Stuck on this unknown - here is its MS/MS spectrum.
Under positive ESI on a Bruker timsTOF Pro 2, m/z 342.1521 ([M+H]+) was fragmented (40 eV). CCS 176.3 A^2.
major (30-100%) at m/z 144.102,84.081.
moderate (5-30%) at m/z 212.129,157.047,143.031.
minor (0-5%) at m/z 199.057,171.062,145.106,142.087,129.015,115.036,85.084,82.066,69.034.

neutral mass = 341.1439
precursor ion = C17H22F2NO4+
fragments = 157.047 C8H7F2O+; 144.102 C7H14NO2+; 143.031 C7H5F2O+; 129.015 C6H3F2O+; 84.081 C5H10N+
formula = C17H21F2NO4
rdbe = 7
groups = ester; amide; methoxy; benzene ring; pyrrolidine; aryl fluoride
smiles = COC(=O)C1(C)CCCN1C(=O)CCCOc1ccc(F)cc1F
name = methyl (2S)-1-[4-(2,4-difluorophenoxy)butanoyl]-2-methylpyrrolidine-2-carboxylate
